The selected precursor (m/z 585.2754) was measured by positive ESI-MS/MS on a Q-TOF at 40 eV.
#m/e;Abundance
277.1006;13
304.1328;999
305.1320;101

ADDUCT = [2M+Na]+
FORMULA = C15H20FNO3
RDBE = 6
